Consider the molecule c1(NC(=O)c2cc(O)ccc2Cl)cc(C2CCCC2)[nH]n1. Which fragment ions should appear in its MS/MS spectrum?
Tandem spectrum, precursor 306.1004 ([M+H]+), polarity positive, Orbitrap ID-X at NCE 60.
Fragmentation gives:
154.9891 100 C7H4ClO2+
98.9992 59 C5H4Cl+
145.0048 25
155.0009 20
110.0358 11 C4H4N3O+
109.0281 10
288.0903 10 C15H15ClN3O+
72.9836 5
